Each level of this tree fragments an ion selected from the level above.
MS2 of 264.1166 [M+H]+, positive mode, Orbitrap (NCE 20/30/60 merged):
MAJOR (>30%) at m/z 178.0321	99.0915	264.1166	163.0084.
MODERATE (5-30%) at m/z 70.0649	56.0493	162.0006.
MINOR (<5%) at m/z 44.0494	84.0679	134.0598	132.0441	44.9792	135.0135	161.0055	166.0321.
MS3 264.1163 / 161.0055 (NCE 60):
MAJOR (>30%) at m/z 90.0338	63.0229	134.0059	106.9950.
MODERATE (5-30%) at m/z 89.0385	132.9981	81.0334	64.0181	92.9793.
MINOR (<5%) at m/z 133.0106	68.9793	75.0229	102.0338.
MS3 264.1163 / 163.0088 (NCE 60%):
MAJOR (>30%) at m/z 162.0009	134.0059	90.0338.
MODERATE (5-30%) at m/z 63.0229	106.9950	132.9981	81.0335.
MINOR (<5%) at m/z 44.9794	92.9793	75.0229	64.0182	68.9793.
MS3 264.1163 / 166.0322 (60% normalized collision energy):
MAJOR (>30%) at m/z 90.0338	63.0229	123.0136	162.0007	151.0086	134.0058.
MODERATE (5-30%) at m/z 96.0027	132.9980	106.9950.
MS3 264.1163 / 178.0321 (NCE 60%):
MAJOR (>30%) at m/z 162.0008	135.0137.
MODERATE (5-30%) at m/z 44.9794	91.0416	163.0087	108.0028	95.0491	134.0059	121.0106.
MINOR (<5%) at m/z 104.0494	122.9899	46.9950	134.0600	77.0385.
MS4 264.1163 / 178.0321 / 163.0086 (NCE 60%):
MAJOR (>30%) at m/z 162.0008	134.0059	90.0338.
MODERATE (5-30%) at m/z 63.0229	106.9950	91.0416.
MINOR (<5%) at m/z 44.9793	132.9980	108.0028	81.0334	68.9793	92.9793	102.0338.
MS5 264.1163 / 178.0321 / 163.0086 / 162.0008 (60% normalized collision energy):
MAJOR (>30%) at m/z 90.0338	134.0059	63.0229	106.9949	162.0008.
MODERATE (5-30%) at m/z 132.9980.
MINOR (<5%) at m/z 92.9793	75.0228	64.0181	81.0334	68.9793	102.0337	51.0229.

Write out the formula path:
C13H18N3OS+, minus C4H13N3 gives C9H5OS+
C13H18N3OS+, minus C5H13N2 gives C8H5NOS+
C13H18N3OS+, minus C5H10N2 gives C8H8NOS+
C13H18N3OS+, minus C4H10N2 gives C9H8NOS+, minus CH3 gives C8H5NOS+, minus H gives C8H4NOS+
formula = C13H17N3OS
smiles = COc1ccc2nc(CN3CCNCC3)sc2c1
